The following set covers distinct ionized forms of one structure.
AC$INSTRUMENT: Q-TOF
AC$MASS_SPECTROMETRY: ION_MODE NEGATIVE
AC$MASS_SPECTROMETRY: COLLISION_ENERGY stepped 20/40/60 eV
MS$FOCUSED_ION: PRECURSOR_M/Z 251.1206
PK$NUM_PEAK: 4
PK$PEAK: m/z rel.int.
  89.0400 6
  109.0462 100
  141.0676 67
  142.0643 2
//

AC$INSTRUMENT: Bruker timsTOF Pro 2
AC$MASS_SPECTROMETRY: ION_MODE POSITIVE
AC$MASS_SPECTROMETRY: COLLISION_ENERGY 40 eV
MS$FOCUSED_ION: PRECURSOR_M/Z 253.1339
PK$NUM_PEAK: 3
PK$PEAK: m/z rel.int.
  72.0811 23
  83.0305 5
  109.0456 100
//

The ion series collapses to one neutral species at 252.1279 from 251.1206 as [M-H]-; 252.1266 from 253.1339 as [M+H]+.
FORMULA	C13H17FN2O2
FRAGMENTS	from the [M-H]- precursor, 141.0676 C6H9N2O2-; 109.0462 C7H6F-; 89.0400 C7H5-
SMILES	CC(C)(CNC(=O)Cc1cccc(F)c1)C(N)=O
